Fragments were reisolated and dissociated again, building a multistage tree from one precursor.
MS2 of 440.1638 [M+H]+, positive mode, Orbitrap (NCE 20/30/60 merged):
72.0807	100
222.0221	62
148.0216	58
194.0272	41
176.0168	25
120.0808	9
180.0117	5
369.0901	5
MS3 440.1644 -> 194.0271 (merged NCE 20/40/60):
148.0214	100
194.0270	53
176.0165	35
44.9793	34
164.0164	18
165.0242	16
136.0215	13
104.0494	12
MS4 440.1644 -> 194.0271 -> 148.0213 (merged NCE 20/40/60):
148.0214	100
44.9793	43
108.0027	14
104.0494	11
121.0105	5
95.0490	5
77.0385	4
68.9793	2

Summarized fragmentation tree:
C23H26N3O4S+ -(C14H18N2O2)-> C9H8NO2S+ -(CH2O2)-> C8H6NS+
- Molecular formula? C23H25N3O4S
- Structure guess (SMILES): O=C(NC(Cc1ccccc1)C(=O)N1CCCC1)C(O)C(O)c1nc2ccccc2s1
